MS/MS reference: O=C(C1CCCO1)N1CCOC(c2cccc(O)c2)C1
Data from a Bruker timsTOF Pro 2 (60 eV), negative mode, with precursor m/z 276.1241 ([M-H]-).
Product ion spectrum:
92.027 5 C6H4O-
93.034 7 C6H5O-
106.042 5 C7H6O-
107.050 10 C7H7O-
117.034 2 C8H5O-
119.049 10 C8H7O-
120.023 2 C7H4O2-
121.030 100 C7H5O2-
132.045 10 C8H6NO-
133.029 4 C8H5O2-
144.044 4 C9H6NO-
160.041 7 C9H6NO2-
